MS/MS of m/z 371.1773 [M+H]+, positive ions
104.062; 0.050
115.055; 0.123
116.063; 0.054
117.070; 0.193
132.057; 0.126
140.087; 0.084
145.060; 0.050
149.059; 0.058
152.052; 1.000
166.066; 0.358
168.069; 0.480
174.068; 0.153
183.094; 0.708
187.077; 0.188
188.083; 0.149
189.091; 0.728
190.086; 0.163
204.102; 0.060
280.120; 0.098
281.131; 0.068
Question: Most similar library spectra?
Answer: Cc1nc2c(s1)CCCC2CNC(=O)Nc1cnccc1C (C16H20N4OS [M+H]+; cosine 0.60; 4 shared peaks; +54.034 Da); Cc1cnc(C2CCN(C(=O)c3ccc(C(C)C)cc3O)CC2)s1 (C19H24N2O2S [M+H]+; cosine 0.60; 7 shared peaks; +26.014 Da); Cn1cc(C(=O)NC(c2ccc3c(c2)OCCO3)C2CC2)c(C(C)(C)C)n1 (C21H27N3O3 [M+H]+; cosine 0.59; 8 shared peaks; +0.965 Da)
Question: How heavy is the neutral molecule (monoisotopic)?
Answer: 370.1693
Question: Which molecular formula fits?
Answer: C21H23FN2O3
Question: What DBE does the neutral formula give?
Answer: 11
Question: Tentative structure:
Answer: CN(C)c1ccc(C(=O)NC(c2ccc3c(c2)OCCO3)C2CC2)c(F)c1
Question: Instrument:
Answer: Bruker timsTOF Pro 2
Question: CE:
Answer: 40 eV
Question: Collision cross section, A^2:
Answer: 272.5
